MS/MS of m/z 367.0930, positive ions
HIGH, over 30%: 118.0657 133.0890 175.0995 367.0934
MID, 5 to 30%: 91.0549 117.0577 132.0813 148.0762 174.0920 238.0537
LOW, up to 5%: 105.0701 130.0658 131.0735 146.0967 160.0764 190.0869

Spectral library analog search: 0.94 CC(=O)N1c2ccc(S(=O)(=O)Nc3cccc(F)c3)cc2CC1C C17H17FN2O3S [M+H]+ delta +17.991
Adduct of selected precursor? [M+H]+
Elemental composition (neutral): C17H16F2N2O3S
Formula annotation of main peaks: 238.0537 C11H12NO3S+; 175.0995 C11H13NO+; 148.0762 C9H10NO+; 133.0890 C9H11N+; 132.0813 C9H10N+; 118.0657 C8H8N+; 117.0577 C8H7N+
RDBE: 10
Structure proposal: CC(=O)N1c2ccc(S(=O)(=O)Nc3cc(F)cc(F)c3)cc2CC1C
Name: 1-acetyl-N-(3,5-difluorophenyl)-2-methyl-2,3-dihydro-1H-indole-5-sulfonamide
Which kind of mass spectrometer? Bruker timsTOF Pro 2
Collision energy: 20/40/60 eV combined
CCS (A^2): 187.4
